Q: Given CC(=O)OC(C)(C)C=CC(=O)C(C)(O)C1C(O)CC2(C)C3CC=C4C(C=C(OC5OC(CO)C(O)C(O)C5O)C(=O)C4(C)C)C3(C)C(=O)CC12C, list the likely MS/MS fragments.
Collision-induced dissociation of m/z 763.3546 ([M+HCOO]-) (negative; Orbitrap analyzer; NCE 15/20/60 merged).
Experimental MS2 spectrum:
[59.013,1000] <C2H3O2->
[71.013,130] <C3H3O2->
[85.029,78] <C4H5O2->
[85.066,62] <C5H9O->
[109.066,67] <C7H9O->
[111.081,67] <C7H11O->
[121.066,98] <C8H9O->
[122.037,52] <C7H6O2->
[135.081,84] <C9H11O->
[137.061,209] <C8H9O2->
[159.081,53] <C11H11O->
[163.076,64] <C10H11O2->
[173.097,53] <C12H13O->
[186.068,162] <C12H10O2->
[187.076,281] <C12H11O2->
[189.092,50] <C12H13O2->
[201.092,493] <C13H13O2->
[309.205,66] <C18H29O4->
[383.185,92] <C23H27O5->
[717.347,347] <C38H53O13->
